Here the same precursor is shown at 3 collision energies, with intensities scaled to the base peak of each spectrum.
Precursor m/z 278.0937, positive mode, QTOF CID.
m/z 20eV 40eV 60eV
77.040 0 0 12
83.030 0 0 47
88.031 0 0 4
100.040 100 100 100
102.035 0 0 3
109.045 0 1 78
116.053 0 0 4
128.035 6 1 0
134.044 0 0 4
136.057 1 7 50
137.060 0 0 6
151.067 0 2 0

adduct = [M+H]+
fragments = 109.045 C7H6F+, 100.040 C4H6NO2+
formula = C13H12FN3O3
smiles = C1(=O)OCCN1Cc1nc(-c2ccc(C)c(F)c2)no1
